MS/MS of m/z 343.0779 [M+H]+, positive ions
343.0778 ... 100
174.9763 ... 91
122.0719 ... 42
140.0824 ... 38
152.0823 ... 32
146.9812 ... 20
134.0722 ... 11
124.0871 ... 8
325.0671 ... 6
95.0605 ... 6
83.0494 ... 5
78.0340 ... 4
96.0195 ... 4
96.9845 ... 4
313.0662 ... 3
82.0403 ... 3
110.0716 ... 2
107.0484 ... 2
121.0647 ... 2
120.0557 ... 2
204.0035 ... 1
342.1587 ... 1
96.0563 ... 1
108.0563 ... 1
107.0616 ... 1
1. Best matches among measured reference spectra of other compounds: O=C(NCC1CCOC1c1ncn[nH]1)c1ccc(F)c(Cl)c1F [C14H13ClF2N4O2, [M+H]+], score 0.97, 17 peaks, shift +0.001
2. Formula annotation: C14H13ClF2N4O2
3. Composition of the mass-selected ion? C14H14ClF2N4O2+
4. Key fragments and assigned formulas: 325.0671 C14H12ClF2N4O+; 174.9763 C7H2ClF2O+; 152.0823 C7H10N3O+; 146.9812 C6H2ClF2+; 140.0824 C6H10N3O+; 124.0871 C6H10N3+; 83.0494 C5H7O+; 78.0340 C5H4N+
5. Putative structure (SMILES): c1(Cl)cc(F)c(F)cc1C(=O)NCC1CCOC1c1ncn[nH]1
6. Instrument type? Bruker timsTOF Pro 2
7. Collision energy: stepped 20/40/60 eV
8. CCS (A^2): 173.3
